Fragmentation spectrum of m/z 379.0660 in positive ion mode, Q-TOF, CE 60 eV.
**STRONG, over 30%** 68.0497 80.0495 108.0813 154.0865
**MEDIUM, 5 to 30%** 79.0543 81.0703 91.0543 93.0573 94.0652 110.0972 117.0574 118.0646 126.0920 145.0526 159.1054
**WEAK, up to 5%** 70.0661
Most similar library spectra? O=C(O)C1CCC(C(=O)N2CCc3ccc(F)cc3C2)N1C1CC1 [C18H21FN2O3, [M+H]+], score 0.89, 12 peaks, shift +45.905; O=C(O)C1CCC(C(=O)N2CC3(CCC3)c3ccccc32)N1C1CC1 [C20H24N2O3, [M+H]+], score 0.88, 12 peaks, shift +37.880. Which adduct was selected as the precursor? [M+H]+. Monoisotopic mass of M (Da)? 378.0579. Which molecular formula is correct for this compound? C17H19BrN2O3. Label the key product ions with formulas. 154.0865 C8H12NO2+; 108.0813 C7H10N+; 68.0497 C4H6N+. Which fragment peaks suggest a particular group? 91.0543 = benzyl/tropylium. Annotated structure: O=C(O)C1CCC(C(=O)N2CCc3ccc(Br)cc32)N1C1CC1. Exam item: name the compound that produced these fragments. 5-(6-bromo-2,3-dihydro-1H-indole-1-carbonyl)-1-cyclopropylpyrrolidine-2-carboxylic acid.
